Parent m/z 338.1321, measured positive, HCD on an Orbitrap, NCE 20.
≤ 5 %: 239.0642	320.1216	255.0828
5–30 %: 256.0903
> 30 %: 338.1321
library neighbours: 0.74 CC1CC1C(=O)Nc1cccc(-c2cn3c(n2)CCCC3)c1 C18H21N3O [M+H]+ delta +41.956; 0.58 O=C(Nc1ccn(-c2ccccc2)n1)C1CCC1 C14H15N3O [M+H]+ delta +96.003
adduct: [M+H]+
formula: C19H19N3OS
precursor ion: C19H20N3OS+
smiles: Cc1cccc2sc(N(Cc3cccnc3)C(=O)C3CCC3)nc12
